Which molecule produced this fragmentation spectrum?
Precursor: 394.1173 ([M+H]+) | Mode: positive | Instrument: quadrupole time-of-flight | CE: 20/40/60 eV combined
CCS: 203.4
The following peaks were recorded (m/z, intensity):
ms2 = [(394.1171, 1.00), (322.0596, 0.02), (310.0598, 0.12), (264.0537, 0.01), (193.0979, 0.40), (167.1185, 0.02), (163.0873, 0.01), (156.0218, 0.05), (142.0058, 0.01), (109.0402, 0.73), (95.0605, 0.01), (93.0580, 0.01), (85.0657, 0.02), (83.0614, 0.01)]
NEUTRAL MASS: 393.1091
PRECURSOR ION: C18H21ClN3O5+
FRAGMENTS: 310.0598 C13H13ClN3O4+, 193.0979 C10H13N2O2+, 109.0402 C5H5N2O+
FORMULA: C18H20ClN3O5
RDBE: 10
GROUPS: carboxylic acid, amide, benzene ring, pyrazole, aryl chloride
SMILES: Cc1c(C(=O)Nc2ccc(OCC(=O)O)c(Cl)c2)cnn1C1CCOCC1
NAME: 2-{2-chloro-4-[5-methyl-1-(oxan-4-yl)-1H-pyrazole-4-amido]phenoxy}acetic acid
